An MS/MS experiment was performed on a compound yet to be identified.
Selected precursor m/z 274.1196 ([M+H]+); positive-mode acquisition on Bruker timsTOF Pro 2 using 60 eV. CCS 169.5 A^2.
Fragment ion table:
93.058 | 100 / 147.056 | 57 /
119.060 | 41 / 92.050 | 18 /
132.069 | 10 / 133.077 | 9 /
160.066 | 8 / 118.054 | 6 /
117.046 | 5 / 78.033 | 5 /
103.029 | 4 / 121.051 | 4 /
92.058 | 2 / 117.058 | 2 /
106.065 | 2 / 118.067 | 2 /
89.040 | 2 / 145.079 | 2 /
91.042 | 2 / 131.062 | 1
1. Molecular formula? C14H15N3O3
2. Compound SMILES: C1(CO)CCN1C(=O)c1coc(-c2ccnc(C)c2)n1
